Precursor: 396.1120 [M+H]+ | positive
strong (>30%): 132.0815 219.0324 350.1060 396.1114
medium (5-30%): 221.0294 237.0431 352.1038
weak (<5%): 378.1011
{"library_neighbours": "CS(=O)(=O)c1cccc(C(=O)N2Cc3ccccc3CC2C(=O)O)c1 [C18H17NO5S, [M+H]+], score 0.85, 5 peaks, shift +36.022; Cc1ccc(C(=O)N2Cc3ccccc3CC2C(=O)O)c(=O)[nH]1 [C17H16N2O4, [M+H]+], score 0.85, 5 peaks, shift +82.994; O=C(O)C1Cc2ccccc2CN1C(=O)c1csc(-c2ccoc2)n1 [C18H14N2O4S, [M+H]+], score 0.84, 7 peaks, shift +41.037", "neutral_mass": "395.1037", "formula": "C21H18ClN3O3", "fragments": "350.1060 C20H17ClN3O+, 219.0324 C11H8ClN2O+, 132.0815 C9H10N+", "smiles": "Cc1cc(C(=O)N2Cc3ccccc3CC2C(=O)O)nn1-c1ccccc1Cl", "name": "2-[1-(2-chlorophenyl)-5-methyl-1H-pyrazole-3-carbonyl]-1,2,3,4-tetrahydroisoquinoline-3-carboxylic acid", "instrument": "Bruker timsTOF Pro 2", "collision_energy": "20 eV", "ccs": "193.4"}
